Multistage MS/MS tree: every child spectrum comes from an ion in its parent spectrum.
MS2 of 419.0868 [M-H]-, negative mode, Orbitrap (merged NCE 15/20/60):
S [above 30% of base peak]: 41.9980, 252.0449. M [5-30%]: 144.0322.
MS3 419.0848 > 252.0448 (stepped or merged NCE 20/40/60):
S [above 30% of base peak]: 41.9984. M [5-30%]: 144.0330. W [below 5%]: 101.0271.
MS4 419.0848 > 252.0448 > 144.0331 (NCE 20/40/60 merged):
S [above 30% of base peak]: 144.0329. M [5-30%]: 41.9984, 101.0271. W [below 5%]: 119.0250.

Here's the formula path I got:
C18H19N4O4S2- -(C8H9NOS)-> C10H10N3O3S- -(C2H6NO2S)-> C8H4N2O-
Neutral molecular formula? C18H20N4O4S2
Top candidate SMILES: CCC(NC(=O)c1nnc(-c2ccc(S(=O)(=O)N(C)C)cc2)o1)c1cccs1
Chemical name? 5-[4-(DIMETHYLSULFAMOYL)PHENYL]-N-[1-(THIOPHEN-2-YL)PROPYL]-1,3,4-OXADIAZOLE-2-CARBOXAMIDE
